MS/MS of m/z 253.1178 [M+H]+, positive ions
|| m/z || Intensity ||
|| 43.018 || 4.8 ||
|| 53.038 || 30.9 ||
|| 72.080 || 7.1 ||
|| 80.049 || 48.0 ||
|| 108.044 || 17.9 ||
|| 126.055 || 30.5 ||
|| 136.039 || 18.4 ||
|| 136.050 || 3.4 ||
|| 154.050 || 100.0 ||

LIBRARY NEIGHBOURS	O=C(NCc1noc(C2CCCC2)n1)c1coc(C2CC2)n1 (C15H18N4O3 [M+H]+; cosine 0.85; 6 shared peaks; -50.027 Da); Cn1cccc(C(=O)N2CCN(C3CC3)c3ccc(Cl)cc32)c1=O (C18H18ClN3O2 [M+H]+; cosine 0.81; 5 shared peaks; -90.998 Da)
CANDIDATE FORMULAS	C7H17ClN6O2 (+1.5 ppm), C12H16N2O4 (-1.9 ppm), C12H22ClFS (-3.8 ppm); 5 CHNOPSFCl formulas within 5 ppm
FORMULA	C12H16N2O4
PRECURSOR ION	C12H17N2O4+
FRAGMENTS	126.055 C6H8NO2+, 80.049 C5H6N+, 53.038 C4H5+
SMILES	CCCN(CC(=O)O)C(=O)c1ccc(C)[nH]c1=O
INSTRUMENT	Orbitrap ID-X
COLLISION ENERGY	NCE 60%
